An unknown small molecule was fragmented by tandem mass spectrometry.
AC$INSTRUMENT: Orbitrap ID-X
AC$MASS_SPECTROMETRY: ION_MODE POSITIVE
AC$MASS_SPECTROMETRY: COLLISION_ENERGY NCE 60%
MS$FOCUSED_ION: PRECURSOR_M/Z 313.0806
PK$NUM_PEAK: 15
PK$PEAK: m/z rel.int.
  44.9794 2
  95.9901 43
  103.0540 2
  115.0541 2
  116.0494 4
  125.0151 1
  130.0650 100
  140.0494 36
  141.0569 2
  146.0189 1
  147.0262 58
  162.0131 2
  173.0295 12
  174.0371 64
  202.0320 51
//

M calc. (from [M+H]+): 313.0806 - 1.0073 = 312.0733 Da
Of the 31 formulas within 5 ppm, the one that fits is C17H13FN2OS (+0.2 ppm, RDBE 12).
Candidate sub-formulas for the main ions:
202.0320 C11H8NOS+, loss of C6H6FN
174.0371 C10H8NS+, loss of C7H6FNO
173.0295 C10H7NS+, loss of C7H7FNO
95.9901 C4H2NS+, loss of C13H12FNO
The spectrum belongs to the C17H13FN2OS compound Fc1ccc(NC(=O)c2cc(-c3ccccc3)sc2N)cc1.
